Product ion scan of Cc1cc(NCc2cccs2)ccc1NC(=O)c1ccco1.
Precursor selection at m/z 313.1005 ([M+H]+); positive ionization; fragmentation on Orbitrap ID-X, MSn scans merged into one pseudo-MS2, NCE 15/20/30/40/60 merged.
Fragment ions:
s (>30%) at m/z 53.0385 [C4H5+]	95.0126 [C5H3O2+]	97.0104 [C5H5S+]	229.0973 [C13H13N2O2+].
m (5-30%) at m/z 44.9793	106.0650 [C7H8N+]	121.0758 [C7H9N2+]	133.0758 [C8H9N2+]	136.0756 [C8H10NO+]	161.0708 [C9H9N2O+]	216.0894 [C12H12N2O2+]	313.1010 [C17H17N2O2S+].
